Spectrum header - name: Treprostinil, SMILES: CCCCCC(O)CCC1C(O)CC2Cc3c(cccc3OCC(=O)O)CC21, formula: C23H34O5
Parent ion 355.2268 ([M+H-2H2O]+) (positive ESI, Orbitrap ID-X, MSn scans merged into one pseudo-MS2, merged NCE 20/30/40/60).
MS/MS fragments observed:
55.0542 39
67.0542 51
95.0855 84
115.0543 69
116.0621 27
128.0621 73
145.0649 84
156.0570 46
157.0649 53
197.0963 55
203.0706 100
215.0706 87
